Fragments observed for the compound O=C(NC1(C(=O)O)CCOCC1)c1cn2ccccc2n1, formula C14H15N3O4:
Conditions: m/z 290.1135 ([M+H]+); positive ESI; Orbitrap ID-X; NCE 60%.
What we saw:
53.0385:2 90.0338:5 99.0440:2 117.0447:16 135.0553:10 144.0557:2 145.0398:4 163.0503:100
